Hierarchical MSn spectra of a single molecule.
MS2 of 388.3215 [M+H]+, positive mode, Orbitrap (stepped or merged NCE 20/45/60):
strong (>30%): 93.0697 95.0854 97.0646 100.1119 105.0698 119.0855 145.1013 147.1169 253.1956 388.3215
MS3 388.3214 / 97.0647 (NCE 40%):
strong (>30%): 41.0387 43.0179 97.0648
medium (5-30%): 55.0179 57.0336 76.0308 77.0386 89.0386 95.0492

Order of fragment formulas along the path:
C25H42NO2+, minus C19H33NO gives C6H9O+
Q: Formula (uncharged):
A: C25H41NO2
Q: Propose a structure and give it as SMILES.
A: CCN(CC)CCOC1CCC2(C)C(=CCC3C4CCC(=O)C4(C)CCC32)C1
